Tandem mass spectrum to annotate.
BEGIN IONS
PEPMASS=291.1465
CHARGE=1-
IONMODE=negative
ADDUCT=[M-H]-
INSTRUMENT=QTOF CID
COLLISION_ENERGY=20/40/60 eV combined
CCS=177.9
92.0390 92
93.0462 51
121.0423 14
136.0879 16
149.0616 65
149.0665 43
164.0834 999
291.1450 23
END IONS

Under [M-H]-, neutral M equals 291.1465 + 1.0073 = 292.1538 Da.
15 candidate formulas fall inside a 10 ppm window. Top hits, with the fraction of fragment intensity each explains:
C14H20N4O3 +0.8 ppm, 100%
C8H21N8O2P +4.3 ppm, 100%
C12H19F3N4O +9.2 ppm, 95%
Result: C14H20N4O3 (+0.8 ppm, RDBE 7). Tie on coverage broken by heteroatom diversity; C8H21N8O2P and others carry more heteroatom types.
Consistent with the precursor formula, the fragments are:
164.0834 C8H10N3O-, loss of C6H9NO2
93.0462 C5H5N2-, loss of C9H14N2O3
92.0390 C5H4N2-, loss of C9H15N2O3
Substructure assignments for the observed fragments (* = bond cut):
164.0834 *Nc1ccnc(C(=O)N(C)C)c1
93.0462 *Nc1ccnc(*)c1
92.0390 *Nc1ccnc(*)c1
All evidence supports C14H20N4O3 with the connectivity CN(C)C(=O)c1cc(NC(=O)NC2(C)CCOC2)ccn1.
